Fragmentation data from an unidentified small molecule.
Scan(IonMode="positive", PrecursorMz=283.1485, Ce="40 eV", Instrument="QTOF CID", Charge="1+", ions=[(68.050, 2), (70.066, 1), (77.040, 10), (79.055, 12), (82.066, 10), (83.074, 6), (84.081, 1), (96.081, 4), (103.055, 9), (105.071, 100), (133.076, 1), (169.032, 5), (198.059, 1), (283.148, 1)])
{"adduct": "[M+H]+", "formula": "C14H22N2O2S", "smiles": "CNCC1CCN(S(=O)(=O)c2cc(C)ccc2C)C1", "name": "{[1-(2,5-dimethylbenzenesulfonyl)pyrrolidin-3-yl]methyl}(methyl)amine"}
